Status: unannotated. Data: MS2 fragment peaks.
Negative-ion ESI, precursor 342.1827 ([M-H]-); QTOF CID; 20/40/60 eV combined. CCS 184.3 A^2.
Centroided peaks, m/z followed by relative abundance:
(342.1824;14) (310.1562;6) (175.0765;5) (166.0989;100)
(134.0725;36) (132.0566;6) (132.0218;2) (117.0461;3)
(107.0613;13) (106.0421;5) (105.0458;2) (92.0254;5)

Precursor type [M-H]-; M(neutral) = 342.1827 + 1.0073 = 343.1900 Da.
Mass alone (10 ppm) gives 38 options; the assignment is C19H25N3O3, error +1.1 ppm, RDBE 9.
Product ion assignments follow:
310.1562 C18H20N3O2-, loss of methanol (CH4O)
166.0989 C8H12N3O-, loss of C11H12O2
134.0725 C7H8N3-, loss of C12H16O3
132.0566 C7H6N3-, loss of C12H18O3
107.0613 C6H7N2-, loss of C13H17NO3
Candidate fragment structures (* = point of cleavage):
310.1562 *C1CC(c2ncc[nH]2)N(C(=O)Cc2cccc(OCCC)c2)C1
166.0989 *N1CC(OC)CC1c1ncc[nH]1
134.0725 *C1CC(c2ncc[nH]2)N(*)C1
132.0566 *C1CC(c2ncc[nH]2)N(*)C1
Output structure C1(OC)CC(c2ncc[nH]2)N(C(=O)Cc2cccc(OCCC)c2)C1, formula C19H25N3O3.
